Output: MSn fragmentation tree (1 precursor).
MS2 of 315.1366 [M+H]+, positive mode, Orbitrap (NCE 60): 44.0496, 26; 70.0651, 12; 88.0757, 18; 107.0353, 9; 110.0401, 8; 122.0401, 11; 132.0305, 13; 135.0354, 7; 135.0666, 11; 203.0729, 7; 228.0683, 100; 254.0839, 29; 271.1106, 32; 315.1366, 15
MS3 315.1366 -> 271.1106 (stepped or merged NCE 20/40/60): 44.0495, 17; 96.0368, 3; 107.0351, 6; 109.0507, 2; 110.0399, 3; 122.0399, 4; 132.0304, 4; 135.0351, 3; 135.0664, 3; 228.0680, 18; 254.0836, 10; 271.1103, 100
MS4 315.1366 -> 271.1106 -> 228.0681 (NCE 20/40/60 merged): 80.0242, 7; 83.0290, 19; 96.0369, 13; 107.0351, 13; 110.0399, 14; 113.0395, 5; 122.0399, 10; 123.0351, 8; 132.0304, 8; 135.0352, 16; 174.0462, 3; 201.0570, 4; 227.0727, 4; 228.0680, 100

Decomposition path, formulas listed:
C15H16FN6O+ -(C2H4O)-> C13H12FN6+ -(C2H5N)-> C11H7FN5+
What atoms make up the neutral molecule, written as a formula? C15H15FN6O. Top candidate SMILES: c1(F)ccc(Nc2nc(N3CCOCC3)c3[nH]cnc3n2)cc1.
